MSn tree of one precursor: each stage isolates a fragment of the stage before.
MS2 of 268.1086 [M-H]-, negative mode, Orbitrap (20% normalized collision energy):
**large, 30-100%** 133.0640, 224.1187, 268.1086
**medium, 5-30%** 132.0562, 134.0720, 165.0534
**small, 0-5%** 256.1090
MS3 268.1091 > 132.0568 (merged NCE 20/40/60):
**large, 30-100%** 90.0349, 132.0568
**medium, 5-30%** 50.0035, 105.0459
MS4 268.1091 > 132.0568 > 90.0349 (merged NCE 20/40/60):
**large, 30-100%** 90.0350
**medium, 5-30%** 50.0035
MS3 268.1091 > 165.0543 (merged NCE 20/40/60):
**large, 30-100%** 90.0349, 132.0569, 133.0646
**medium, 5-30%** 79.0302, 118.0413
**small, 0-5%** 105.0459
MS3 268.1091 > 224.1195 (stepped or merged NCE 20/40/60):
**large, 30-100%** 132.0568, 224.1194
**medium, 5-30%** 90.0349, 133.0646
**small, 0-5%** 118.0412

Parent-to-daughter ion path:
C15H14N3O2- -(C8H8O2)-> C7H6N3- -(CH2N2)-> C6H4N-
C15H14N3O2- -(CO2)-> C14H14N3-
Formula: C15H15N3O2
Smiles: O=C(O)c1cccc(CNc2ncnc3c2CCC3)c1
